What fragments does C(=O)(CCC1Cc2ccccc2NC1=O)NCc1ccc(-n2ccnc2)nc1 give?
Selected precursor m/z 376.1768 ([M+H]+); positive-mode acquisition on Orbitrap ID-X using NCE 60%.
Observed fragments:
131.0609	74	C8H7N2+
132.0449	89	C8H6NO+
146.0606	59	C9H8NO+
158.0599	31	C10H8NO+
158.0720	82	C9H8N3+
159.0798	27
174.0923	100	C11H12NO+
175.0988	45	C9H11N4+
